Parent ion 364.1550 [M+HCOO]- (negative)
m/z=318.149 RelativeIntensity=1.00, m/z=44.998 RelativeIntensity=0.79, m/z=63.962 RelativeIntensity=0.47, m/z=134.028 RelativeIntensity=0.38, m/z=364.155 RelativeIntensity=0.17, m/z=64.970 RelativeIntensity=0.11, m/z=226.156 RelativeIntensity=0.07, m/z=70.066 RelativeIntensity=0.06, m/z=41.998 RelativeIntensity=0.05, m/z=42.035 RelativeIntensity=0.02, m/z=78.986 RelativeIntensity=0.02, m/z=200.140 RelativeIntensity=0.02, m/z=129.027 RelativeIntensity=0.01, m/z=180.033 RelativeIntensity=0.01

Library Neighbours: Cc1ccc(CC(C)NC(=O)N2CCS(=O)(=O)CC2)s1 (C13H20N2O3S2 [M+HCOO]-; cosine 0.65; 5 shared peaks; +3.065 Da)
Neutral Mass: 319.1566
Formula: C13H25N3O4S
Fragments: 318.149 C13H24N3O4S-; 226.156 C11H20N3O2-; 134.028 C4H8NO2S-; 64.970 HO2S-; 63.962 O2S-
Groups: sulfone, tertiary amine, urea, morpholine
Smiles: CC1(C)COCCN1CCNC(=O)N1CCS(=O)(=O)CC1
Instrument: Orbitrap ID-X, MSn scans merged into one pseudo-MS2
Collision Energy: stepped or merged NCE 15/20/40/60
